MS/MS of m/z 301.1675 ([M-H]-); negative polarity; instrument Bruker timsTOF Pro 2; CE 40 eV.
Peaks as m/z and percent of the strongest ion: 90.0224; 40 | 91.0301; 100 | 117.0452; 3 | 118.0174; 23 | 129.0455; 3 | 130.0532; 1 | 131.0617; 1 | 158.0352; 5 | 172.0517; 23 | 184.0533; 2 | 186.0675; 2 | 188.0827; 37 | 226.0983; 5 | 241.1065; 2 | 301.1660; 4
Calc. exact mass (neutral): 302.1743
Chemical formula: C16H22N4O2
Product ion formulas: 188.0827 C10H10N3O-; 172.0517 C9H6N3O-; 118.0174 C6H2N2O-; 91.0301 C5H3N2-; 90.0224 C5H2N2-
Please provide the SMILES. CN1CCOC(CN(CC2CC2)C(=O)c2cc(C#N)c[nH]2)C1
